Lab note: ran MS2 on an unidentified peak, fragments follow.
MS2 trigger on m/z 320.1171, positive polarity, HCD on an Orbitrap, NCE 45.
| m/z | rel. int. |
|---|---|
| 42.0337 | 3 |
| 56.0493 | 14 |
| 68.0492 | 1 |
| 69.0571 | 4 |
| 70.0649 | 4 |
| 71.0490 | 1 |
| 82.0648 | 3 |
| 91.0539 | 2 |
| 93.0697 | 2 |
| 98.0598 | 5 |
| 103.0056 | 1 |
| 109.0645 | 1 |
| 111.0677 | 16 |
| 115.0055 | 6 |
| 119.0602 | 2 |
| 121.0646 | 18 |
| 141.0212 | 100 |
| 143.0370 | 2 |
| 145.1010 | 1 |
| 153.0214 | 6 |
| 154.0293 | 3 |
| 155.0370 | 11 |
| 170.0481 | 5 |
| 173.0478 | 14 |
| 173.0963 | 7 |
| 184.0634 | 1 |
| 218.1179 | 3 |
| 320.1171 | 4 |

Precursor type [M+H]+; M(neutral) = 320.1171 - 1.0073 = 319.1098 Da.
Elemental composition C16H18ClN3O2 (+3.4 ppm, RDBE 9), picked from 24 formulas within 5 ppm.
Going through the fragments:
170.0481 C7H9ClN3+, loss of C9H10O2
155.0370 C7H8ClN2+, loss of C9H11NO2
153.0214 C7H6ClN2+, loss of C9H13NO2
141.0212 C6H6ClN2+, loss of C10H13NO2
121.0646 C8H9O+, loss of C8H10ClN3O
115.0055 C4H4ClN2+, loss of C12H15NO2
111.0677 C6H9NO+, loss of C10H10ClN2O
98.0598 C5H8NO+, loss of C11H11ClN2O
56.0493 C3H6N+, loss of C13H13ClN2O2
Record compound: 1-{3-[(4-chloro-1H-pyrazol-1-yl)methyl]azetidin-1-yl}-2-(3-methylphenoxy)ethan-1-one [C16H18ClN3O2] n1(CC2CN(C(=O)COc3cccc(C)c3)C2)cc(Cl)cn1
